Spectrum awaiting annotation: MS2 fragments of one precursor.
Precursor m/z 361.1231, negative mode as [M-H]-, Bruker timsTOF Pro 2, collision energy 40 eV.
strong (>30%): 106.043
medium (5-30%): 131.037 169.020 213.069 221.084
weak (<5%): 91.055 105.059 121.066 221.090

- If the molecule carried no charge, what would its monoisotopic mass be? 362.1300
- Give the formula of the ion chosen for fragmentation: C18H21N2O4S-
- For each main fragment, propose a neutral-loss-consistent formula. 213.069 C9H13N2O2S-, 169.020 C7H7NO2S-, 106.043 C7H6O-
- Note: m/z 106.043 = C7H6O-
- Proposed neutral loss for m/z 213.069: C9H8O2
- Which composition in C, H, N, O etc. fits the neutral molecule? C18H22N2O4S
- How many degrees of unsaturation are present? 9
- Which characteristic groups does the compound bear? amide; methoxy; sulfonamide; benzene ring
- Top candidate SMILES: COc1ccccc1CC(=O)Nc1cc(S(=O)(=O)N(C)C)ccc1C
